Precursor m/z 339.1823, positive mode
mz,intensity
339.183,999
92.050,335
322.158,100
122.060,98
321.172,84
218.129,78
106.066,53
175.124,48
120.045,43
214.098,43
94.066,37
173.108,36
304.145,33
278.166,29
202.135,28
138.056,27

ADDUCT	[M+H]+
FORMULA	C19H22N4O2
FRAGMENTS	322.158 C19H20N3O2+, 321.172 C19H21N4O+, 218.129 C12H16N3O+, 214.098 C12H12N3O+, 175.124 C11H15N2+, 122.060 C7H8NO+, 120.045 C7H6NO+, 92.050 C6H6N+
GROUPS	amide, aniline nitrogen, benzene ring, pyridine, piperidine
SMILES	Cc1cccc(C(=O)Nc2cc(C(N)=O)ccc2N2CCCCC2)n1
INSTRUMENT	Bruker timsTOF Pro 2
COLLISION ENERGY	stepped 20/40/60 eV
CCS	184.4
